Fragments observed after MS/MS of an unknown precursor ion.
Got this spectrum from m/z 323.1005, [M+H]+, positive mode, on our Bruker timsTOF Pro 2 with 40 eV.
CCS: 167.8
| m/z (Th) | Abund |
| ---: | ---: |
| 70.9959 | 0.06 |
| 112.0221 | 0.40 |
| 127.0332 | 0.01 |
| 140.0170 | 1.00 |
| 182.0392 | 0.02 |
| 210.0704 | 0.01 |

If [M+H]+ is correct, the neutral compound is 323.1005 - 1.0073 = 322.0932 Da.
Of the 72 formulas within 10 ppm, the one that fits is C14H18N4OS2 (+3.2 ppm, RDBE 8).
Consistent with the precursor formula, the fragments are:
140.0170 C6H6NOS+, loss of C8H13N3S
112.0221 C5H6NS+, loss of C9H13N3OS
Which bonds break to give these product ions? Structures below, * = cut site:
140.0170 *C(=O)c1sc(C)nc1C
112.0221 *c1sc(C)nc1C
The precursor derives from 1-(2,4-dimethyl-1,3-thiazole-5-carbonyl)-4-(1,3-thiazol-2-yl)-1,4-diazepane (C14H18N4OS2), SMILES Cc1nc(C)c(C(=O)N2CCCN(c3nccs3)CC2)s1.
